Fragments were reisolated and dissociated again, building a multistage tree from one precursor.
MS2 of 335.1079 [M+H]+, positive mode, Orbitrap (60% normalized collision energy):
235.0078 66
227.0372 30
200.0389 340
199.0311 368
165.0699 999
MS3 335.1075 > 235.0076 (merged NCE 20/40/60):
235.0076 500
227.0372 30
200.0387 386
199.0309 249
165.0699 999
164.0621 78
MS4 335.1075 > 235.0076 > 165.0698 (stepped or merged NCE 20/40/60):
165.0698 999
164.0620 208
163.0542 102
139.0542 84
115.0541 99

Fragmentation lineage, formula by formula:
C18H21Cl2N2+ -(C5H12N2)-> C13H9Cl2+ -(Cl2)-> C13H9+
- Formula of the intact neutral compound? C18H20Cl2N2
- Predicted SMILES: CN1CCN(C(c2cccc(Cl)c2)c2ccccc2Cl)CC1
